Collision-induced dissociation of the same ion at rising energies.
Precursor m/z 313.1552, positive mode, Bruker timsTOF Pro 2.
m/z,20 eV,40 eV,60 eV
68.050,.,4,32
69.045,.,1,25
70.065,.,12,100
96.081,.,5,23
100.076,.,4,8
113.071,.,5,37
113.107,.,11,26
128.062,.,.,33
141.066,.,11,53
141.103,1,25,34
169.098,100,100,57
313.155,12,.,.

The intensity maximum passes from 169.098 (C8H13N2O2+) at low energy to 70.065 (C4H8N+) at high energy.
Q: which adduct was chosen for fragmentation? [M+H]+
Annotated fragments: 169.098 C8H13N2O2+; 141.103 C7H13N2O+; 141.066 C6H9N2O2+; 128.062 C10H8+; 113.107 C6H13N2+; 113.071 C5H9N2O+; 96.081 C6H10N+; 70.065 C4H8N+
What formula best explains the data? C18H20N2O3
Elucidated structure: C1(=O)C(=O)N(CC)CCN1CCOc1ccc2ccccc2c1
